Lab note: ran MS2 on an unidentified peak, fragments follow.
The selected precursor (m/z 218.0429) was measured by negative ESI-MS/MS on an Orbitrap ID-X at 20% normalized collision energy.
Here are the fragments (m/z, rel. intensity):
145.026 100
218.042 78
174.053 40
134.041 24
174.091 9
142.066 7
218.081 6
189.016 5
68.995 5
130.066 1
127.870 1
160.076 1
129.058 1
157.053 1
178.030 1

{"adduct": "[M-H]-", "formula": "C9H8F3NO2", "smiles": "C(=O)(O)CNc1ccccc1C(F)(F)F"}
